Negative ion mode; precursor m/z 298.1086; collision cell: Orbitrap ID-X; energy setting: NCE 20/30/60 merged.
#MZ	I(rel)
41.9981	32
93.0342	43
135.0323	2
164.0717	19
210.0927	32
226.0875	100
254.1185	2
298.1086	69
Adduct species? [M-H]-
Theoretical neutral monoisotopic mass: 299.1158
What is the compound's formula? C17H17NO4
Assign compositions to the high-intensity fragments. 226.0875 C14H12NO2-, 210.0927 C14H12NO-, 164.0717 C9H10NO2-, 93.0342 C6H5O-, 41.9981 CNO-
Which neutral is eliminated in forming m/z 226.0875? C3H4O2
Compound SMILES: CCOc1ccc(C(=O)NCc2cccc(C(=O)O)c2)cc1
